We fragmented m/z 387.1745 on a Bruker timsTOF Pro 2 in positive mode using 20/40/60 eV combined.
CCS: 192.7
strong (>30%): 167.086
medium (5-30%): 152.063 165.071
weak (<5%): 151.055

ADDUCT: [M+H]+
CANDIDATE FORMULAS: C21H26N2O3S (+2.1 ppm), C17H25F2N4O2P (-2.8 ppm), C16H30ClF2N2O2P (-7.6 ppm); 100 CHNOPSFCl formulas within 10 ppm
FORMULA: C21H26N2O3S
FRAGMENTS: 167.086 C13H11+; 165.071 C13H9+
NAME: 3-[4-(diphenylmethyl)piperazin-1-yl]-4-hydroxy-1lambda6-thiolane-1,1-dione
SMILES: O=S1(=O)CC(O)C(N2CCN(C(c3ccccc3)c3ccccc3)CC2)C1
